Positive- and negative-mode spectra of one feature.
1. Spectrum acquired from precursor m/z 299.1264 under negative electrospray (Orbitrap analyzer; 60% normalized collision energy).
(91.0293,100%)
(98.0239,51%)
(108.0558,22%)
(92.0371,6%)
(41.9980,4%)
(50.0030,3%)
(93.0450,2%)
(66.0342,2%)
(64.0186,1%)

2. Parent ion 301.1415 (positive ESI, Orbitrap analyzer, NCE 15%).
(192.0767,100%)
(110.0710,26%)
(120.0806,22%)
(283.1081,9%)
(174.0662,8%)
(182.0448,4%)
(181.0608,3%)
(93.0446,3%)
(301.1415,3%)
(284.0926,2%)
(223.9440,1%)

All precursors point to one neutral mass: 300.1337 from 299.1264 as [M-H]-; 300.1342 from 301.1415 as [M+H]+.
{"formula": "C14H16N6O2", "fragments": "from the [M+H]+ precursor, 283.1081 C14H13N5O2+, 192.0767 C9H10N3O2+, 174.0662 C9H8N3O+, 110.0710 C5H8N3+", "smiles": "O=C(CCC(=O)NN=Cc1ccc[nH]1)NN=Cc1ccc[nH]1"}
